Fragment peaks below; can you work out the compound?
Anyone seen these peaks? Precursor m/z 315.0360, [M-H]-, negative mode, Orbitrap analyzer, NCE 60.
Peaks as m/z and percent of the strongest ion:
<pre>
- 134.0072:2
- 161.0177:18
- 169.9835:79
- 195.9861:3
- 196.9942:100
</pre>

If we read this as [M-H]-, the neutral should be 315.0360 + 1.0073 = 316.0433 Da.
Of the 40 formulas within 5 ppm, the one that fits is C16H13ClN2OS (-1.4 ppm, RDBE 11).
Fragment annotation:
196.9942 C8H6ClN2S-, loss of C8H6O
169.9835 C7H5ClNS-, loss of C9H7NO
161.0177 C8H5N2S-, loss of C8H7ClO
Putative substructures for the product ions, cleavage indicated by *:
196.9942 *Nc1nc2cc(Cl)c(C)cc2s1
169.9835 *c1nc2cc(Cl)c(*)cc2s1
161.0177 *Nc1nc2cc(*)c(C)cc2s1
Hence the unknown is Cc1cc2sc(NC(=O)Cc3ccccc3)nc2cc1Cl, corresponding to C16H13ClN2OS.
